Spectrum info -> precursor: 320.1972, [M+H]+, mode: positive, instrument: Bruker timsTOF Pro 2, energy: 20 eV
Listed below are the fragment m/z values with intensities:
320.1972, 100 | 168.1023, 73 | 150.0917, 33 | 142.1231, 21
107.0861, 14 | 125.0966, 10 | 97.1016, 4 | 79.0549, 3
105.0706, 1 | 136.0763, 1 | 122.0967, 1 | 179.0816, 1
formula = C17H25N3O3
groups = alcohol; methoxy; urea; pyridine; piperidine
smiles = COc1ncccc1CCNC(=O)N1CC2CCC1C(CO)C2
